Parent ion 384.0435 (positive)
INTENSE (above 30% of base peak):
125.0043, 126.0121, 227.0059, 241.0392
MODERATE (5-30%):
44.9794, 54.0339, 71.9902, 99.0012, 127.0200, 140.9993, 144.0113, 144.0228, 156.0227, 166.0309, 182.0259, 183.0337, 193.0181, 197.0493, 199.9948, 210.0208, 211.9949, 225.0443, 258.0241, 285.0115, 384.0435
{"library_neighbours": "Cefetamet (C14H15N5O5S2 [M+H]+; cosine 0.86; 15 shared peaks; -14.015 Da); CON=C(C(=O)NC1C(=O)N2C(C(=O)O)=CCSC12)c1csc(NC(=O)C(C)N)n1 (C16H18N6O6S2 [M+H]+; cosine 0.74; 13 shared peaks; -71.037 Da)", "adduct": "[M+H]+", "formula": "C13H13N5O5S2", "fragments": "227.0059 C7H7N4OS2+, 126.0121 C4H4N3S+, 125.0043 C4H3N3S+", "class": "Beta lactams", "groups": "carboxylic acid, amide, lactam, thioether, thiazole", "smiles": "CON=C(C(=O)NC1C(=O)N2C(C(=O)O)=CCSC12)c1csc(N)n1", "name": "ceftizoxime", "instrument": "Orbitrap ID-X", "collision_energy": "merged NCE 20/30/60"}
